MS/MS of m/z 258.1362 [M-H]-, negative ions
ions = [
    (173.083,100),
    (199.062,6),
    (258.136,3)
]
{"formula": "C13H17N5O", "smiles": "CCCNC(=O)NCc1nc(-c2ccccc2)n[nH]1", "instrument": "Bruker timsTOF Pro 2", "collision_energy": "20 eV", "ccs": "177.7"}
